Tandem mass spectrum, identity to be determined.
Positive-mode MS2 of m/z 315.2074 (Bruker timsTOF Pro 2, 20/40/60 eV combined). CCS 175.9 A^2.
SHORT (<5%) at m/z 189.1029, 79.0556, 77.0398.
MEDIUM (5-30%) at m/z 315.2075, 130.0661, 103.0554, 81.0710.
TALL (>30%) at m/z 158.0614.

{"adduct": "[M+H]+", "neutral_mass": "314.1994", "precursor_ion": "C19H27N2O2+", "fragments": "158.0614 C10H8NO+, 130.0661 C9H8N+, 81.0710 C6H9+", "diagnostic_ions": "77.0398 = phenyl", "formula": "C19H26N2O2", "rdbe": "8", "groups": "amide, benzene ring, indole", "smiles": "CCOC1CC(N(C)C(=O)c2cccc3c2ccn3C)C1(C)C"}
